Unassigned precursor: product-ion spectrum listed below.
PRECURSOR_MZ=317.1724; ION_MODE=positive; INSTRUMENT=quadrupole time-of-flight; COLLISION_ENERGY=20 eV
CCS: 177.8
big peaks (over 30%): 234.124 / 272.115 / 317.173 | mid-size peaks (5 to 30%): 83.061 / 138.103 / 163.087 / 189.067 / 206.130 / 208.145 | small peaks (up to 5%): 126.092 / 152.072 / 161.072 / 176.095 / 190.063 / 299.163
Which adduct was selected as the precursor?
[M+H]+
Based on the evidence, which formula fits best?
C15H20N6O2
Write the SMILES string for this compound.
CCN1C(=O)CCC(C(=O)Nc2cn[nH]c2)C1c1nccn1C
